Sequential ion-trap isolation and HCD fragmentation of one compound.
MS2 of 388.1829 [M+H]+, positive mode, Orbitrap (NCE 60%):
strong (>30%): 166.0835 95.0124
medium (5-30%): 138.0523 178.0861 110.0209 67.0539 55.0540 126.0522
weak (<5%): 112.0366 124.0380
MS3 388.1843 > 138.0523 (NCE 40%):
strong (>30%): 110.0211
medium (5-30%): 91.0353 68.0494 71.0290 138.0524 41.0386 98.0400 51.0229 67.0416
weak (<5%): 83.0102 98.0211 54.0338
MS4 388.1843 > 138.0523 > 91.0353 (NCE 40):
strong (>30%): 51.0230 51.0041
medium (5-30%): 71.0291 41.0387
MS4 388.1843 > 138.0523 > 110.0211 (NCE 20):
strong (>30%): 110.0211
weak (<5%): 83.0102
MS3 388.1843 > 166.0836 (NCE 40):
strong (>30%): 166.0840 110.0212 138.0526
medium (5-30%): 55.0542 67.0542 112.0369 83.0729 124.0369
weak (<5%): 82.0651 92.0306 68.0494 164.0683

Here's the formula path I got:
C18H25F3N3O3+ -(C13H18N2O3)-> C5H7F3N+ -(CH2FN)-> C4H5F2+
C18H25F3N3O3+ -(C13H18N2O3)-> C5H7F3N+ -(C2H4)-> C3H3F3N+
C18H25F3N3O3+ -(C11H14N2O3)-> C7H11F3N+
What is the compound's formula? C18H24F3N3O3. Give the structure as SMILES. O=C(NC1CCN(C(=O)c2ccoc2)CC1)C1CCCN(CC(F)(F)F)C1.
